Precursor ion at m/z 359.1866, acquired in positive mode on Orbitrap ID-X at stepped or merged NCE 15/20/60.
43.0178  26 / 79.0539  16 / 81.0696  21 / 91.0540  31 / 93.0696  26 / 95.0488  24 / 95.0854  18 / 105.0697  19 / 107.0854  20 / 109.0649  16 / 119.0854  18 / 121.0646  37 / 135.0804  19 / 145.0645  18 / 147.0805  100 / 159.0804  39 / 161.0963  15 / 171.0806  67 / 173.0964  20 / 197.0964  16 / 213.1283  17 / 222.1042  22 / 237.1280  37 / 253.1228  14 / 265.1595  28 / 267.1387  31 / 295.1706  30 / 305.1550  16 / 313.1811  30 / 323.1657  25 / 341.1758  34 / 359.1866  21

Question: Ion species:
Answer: [M+H]+
Question: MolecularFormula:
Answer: C21H26O5
Question: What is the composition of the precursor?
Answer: C21H27O5+
Question: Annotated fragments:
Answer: 171.0806 C12H11O+, 159.0804 C11H11O+, 147.0805 C10H11O+
Question: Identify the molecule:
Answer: prednisone
Question: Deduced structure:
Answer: CC12C=CC(=O)C=C1CCC1C2C(=O)CC2(C)C1CCC2(O)C(=O)CO
